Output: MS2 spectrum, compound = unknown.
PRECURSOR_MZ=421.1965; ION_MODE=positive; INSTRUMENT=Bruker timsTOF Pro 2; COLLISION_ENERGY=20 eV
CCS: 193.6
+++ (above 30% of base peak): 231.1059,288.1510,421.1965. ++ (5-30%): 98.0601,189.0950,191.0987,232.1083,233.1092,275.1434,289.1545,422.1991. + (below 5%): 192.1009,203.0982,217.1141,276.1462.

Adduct [M+H]+ -> M = 421.1965 - 1.0073 = 420.1892 Da
141 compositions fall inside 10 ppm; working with C20H23F3N6O (+1.6 ppm; RDBE 11).
Product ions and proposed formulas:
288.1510 C16H19FN3O+, loss of C4H5F2N3
231.1059 C9H13F2N4O+, loss of C11H11FN2
217.1141 C13H14FN2+, loss of C7H10F2N4O
203.0982 C12H12FN2+, loss of C8H12F2N4O
189.0950 C7H11F2N4+, loss of C13H13FN2O
98.0601 C5H8NO+, loss of C15H16F3N5
Explained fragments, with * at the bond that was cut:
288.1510 *CN1CCOCC1c1c(C)nn(-c2ccccc2F)c1C
231.1059 *C1COCCN1Cc1ncnn1CC(F)F
217.1141 *CC(*)c1c(C)nn(-c2ccccc2F)c1C
203.0982 *C(*)c1c(C)nn(-c2ccccc2F)c1C
Correct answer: Cc1nn(-c2ccccc2F)c(C)c1C1COCCN1Cc1ncnn1CC(F)F with formula C20H23F3N6O
